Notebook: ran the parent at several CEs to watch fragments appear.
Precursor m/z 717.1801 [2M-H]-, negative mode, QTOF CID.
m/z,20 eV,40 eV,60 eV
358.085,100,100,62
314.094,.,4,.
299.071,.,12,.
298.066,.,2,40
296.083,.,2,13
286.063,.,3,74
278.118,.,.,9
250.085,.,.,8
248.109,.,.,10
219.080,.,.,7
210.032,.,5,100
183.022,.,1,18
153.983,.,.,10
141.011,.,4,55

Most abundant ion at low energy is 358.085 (C19H17ClNO4-); at high energy it is 210.032 (C10H9ClNO2-).
Fragments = 358.085 C19H17ClNO4-; 248.109 C17H14NO-; 210.032 C10H9ClNO2-; 141.011 C7H6ClO-
Formula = C19H18ClNO4
Smiles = COc1cc(C(=O)N2C(C(=O)O)CCC2c2ccccc2)ccc1Cl
Name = (5S)-1-(4-chloro-3-methoxybenzoyl)-5-phenylpyrrolidine-2-carboxylic acid
